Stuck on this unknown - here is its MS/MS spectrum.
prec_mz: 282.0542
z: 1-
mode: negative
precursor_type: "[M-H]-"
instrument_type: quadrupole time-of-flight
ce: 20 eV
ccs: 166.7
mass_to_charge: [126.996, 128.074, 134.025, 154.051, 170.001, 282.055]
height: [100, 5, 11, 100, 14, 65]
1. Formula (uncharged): C13H14ClNO4
2. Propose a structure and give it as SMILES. O=C(NC1CCCC1C(=O)O)c1ccc(O)c(Cl)c1
